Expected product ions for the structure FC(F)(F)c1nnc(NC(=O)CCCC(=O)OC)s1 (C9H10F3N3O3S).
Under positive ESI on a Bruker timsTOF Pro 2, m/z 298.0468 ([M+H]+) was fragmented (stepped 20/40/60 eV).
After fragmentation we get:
# peak_mz,Abundance,Ion
91.010,2,
101.060,100,C5H9O2+
129.055,86,C6H9O3+
170.000,33,
195.979,3,C4HF3N3OS+
238.027,3,C7H7F3N3OS+
266.021,16,C8H7F3N3O2S+
CCS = 156.1
